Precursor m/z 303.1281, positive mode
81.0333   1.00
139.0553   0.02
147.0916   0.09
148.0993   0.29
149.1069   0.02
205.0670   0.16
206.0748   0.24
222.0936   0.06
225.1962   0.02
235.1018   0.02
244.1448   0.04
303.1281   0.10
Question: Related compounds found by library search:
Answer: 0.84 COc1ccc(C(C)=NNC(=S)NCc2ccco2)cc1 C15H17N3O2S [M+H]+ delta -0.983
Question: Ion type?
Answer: [M+H]+
Question: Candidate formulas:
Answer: C16H24Cl2O (+1.3 ppm), C12H19FN4O2S (-1.5 ppm), C12H25ClFO3P (-1.9 ppm), C15H18N4OS (+2.3 ppm); 19 CHNOPSFCl formulas within 5 ppm
Question: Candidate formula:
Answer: C15H18N4OS
Question: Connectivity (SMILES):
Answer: CN(C)c1ccc(C=NNC(=S)NCc2ccco2)cc1
Question: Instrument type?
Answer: Orbitrap ID-X
Question: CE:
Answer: NCE 20%
